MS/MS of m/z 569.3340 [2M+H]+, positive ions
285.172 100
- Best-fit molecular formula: C16H20N4O
- Instrument: Bruker timsTOF Pro 2
- CE: 40 eV
- CCS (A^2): 236.3
